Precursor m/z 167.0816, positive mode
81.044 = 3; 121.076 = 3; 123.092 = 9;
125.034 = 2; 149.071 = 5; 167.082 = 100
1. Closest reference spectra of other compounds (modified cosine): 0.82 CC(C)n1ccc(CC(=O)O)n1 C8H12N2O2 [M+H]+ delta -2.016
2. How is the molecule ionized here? [M+H]+
3. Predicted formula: C8H10N2O2
4. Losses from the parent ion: H2O (water) to 149.071, CO2 (carbon dioxide) to 123.092, CH2O2 (formic acid (or H2O + CO)) to 121.076
5. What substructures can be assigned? carboxylic acid, pyrazole
6. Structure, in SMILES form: O=C(O)c1cnn2c1CCCC2
7. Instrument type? Orbitrap ID-X
8. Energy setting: 20% (normalized)
